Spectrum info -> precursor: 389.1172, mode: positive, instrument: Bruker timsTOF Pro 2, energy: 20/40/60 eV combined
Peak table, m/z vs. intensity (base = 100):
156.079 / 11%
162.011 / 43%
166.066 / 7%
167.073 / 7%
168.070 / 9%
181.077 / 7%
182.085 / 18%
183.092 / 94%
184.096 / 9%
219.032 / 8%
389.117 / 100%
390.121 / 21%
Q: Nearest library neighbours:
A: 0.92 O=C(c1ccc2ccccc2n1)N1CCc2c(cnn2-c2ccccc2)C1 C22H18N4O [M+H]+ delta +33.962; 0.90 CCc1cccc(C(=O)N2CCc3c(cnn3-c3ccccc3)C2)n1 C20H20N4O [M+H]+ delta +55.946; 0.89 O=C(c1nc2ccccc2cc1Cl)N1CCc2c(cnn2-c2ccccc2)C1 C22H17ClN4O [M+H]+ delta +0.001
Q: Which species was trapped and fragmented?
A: [M+H]+
Q: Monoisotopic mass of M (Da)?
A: 388.1091
Q: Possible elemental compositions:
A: C11H20Cl2F2N8O (-1.5 ppm), C22H17ClN4O (+2.2 ppm), C13H23Cl2FN4O4 (+4.9 ppm), C21H21ClO5 (+5.6 ppm); 162 CHNOPSFCl formulas within 10 ppm
Q: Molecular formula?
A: C22H17ClN4O
Q: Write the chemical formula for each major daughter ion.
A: 219.032 C11H8ClN2O+; 183.092 C12H11N2+; 182.085 C12H10N2+; 166.066 C12H8N+; 162.011 C9H5ClN+
Q: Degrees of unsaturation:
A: 16
Q: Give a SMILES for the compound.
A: O=C(c1ccc2ccc(Cl)cc2n1)N1CCc2c(cnn2-c2ccccc2)C1
